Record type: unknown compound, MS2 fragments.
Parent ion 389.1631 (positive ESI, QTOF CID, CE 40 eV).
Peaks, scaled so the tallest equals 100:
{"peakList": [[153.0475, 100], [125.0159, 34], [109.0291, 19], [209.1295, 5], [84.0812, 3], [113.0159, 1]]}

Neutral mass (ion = [M+H]+): 389.1631 - 1.0073 = 388.1558 Da.
Only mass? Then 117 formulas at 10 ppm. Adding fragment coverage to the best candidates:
C16H22F2N4O5 0.0 ppm, 100%
C21H25ClN2O3 +1.2 ppm, 100%
C20H25N2O4P +1.6 ppm, 100%
C19H24N4O3S -2.8 ppm, 100%
C19H21FN4O4 +2.9 ppm, 100%
Candidates C21H25ClN2O3 and C16H22F2N4O5 explain the spectrum equally; C21H25ClN2O3 is correct (+1.2 ppm, RDBE 10).
The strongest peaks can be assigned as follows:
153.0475 C9H10Cl+, loss of C12H16N2O3
125.0159 C7H6Cl+, loss of C14H20N2O3; chlorobenzyl
109.0291 C6H5O2+, loss of C15H21ClN2O
Fragments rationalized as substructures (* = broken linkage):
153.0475 *C(C)(C)c1ccc(Cl)cc1
109.0291 *C(=O)c1ccoc1C
ID: Cc1occc1C(=O)NC1CCN(C(=O)C(C)(C)c2ccc(Cl)cc2)CC1  FORMULA: C21H25ClN2O3
